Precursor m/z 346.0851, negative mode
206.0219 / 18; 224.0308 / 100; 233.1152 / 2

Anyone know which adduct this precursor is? [M-H]-
Possible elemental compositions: C14H16F3N3O2S (+2.4 ppm), C11H12F3N7O3 (-8.6 ppm), C19H16F3NS (-9.2 ppm); 90 CHNOPSFCl formulas within 10 ppm
Formula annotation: C14H16F3N3O2S
Assign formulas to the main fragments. 224.0308 C6H8F2N3O2S-
RDBE: 7
Can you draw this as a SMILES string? c1ccc(F)c(CCS(=O)(=O)NCc2nn(C)cc2C(F)F)c1
Chemical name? N-{[4-(difluoromethyl)-1-methyl-1H-pyrazol-3-yl]methyl}-2-(2-fluorophenyl)ethane-1-sulfonamide
MS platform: Bruker timsTOF Pro 2
Energy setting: 20 eV
CCS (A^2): 179.0
